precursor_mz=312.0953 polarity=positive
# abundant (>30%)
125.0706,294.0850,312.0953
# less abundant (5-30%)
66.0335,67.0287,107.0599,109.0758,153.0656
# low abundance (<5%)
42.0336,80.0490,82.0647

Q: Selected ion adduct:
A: [M+H]+
Q: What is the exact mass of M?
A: 311.0882
Q: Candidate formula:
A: C14H12F3N3O2
Q: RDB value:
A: 9
Q: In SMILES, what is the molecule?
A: Cc1cc(C)nc(C(=O)Nc2ccc(OC(F)(F)F)cc2)n1
Q: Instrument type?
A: Orbitrap ID-X
Q: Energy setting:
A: NCE 20/30/60 merged
